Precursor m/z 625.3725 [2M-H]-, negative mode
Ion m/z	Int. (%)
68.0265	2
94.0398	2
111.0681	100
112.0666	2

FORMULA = C17H23N5O
SMILES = CC(NC(=O)NC(c1ccccc1)C1CCCC1)c1nc[nH]n1
INSTRUMENT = Bruker timsTOF Pro 2
COLLISION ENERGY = 60 eV
CCS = 250.4
